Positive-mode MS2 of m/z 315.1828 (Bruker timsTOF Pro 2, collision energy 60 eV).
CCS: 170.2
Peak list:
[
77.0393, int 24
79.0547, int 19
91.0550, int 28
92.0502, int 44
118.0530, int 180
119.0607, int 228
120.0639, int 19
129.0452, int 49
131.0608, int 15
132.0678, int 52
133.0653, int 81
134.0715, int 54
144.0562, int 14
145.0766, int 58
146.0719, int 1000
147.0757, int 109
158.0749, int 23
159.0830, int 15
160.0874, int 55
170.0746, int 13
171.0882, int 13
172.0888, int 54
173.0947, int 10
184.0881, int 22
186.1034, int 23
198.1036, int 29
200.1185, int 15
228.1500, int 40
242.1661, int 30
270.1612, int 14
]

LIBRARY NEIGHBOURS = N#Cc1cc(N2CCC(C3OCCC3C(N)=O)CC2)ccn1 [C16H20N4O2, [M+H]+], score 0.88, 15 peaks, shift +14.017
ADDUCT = [M+H]+
FORMULA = C17H22N4O2
FRAGMENTS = 146.0719 C8H8N3+; 145.0766 C9H9N2+; 133.0653 C9H9O+; 119.0607 C7H7N2+; 118.0530 C7H6N2+
SMILES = c12ccccc1[nH]c(N1CCC(C3CCC(C(N)=O)O3)CC1)n2
